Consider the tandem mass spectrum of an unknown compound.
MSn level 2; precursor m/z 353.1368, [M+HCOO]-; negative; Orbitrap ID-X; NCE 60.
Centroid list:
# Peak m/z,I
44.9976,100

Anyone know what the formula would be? C16H16N6O
Structure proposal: O=C1CN(c2ccc3nncn3n2)CCN1Cc1ccccc1
Identify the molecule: 1-benzyl-4-{[1,2,4]triazolo[4,3-b]pyridazin-6-yl}piperazin-2-one
